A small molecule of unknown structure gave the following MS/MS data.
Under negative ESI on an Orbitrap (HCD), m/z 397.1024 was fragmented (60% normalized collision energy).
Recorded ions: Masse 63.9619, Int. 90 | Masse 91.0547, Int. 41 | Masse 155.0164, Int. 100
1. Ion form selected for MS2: [M-H]-
2. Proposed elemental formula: C21H19FN2O3S
3. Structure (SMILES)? Cc1ccc(S(=O)(=O)NN=Cc2ccc(OCc3ccccc3F)cc2)cc1
